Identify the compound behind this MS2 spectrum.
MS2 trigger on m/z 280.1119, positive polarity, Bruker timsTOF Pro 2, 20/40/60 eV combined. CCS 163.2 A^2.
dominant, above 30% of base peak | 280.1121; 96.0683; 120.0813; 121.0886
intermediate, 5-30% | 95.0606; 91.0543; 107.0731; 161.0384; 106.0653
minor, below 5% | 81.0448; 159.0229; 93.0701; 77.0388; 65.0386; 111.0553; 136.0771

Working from [M+H]+: M = 280.1119 - 1.0073 = 279.1046 Da.
Mass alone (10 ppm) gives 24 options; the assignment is C13H17N3O2S, error +1.7 ppm, RDBE 7.
Subformula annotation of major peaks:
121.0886 C8H11N+, loss of C5H7N2O2S
120.0813 C8H10N+, loss of C5H8N2O2S
107.0731 C7H9N+, loss of C6H9N2O2S
106.0653 C7H8N+, loss of C6H10N2O2S
96.0683 C5H8N2+, loss of C8H10NO2S
95.0606 C5H7N2+, loss of C8H11NO2S
91.0543 C7H7+, loss of C6H11N3O2S
81.0448 C4H5N2+, loss of C9H13NO2S
Substructures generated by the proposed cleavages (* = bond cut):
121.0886 *N(C)c1cccc(C)c1
120.0813 *N(C)c1cccc(C)c1
96.0683 *c1c(C)n[nH]c1C
95.0606 *c1c(C)n[nH]c1C
Taken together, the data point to N,3,5-trimethyl-N-(3-methylphenyl)-1H-pyrazole-4-sulfonamide (C13H17N3O2S; Cc1cccc(N(C)S(=O)(=O)c2c(C)n[nH]c2C)c1).
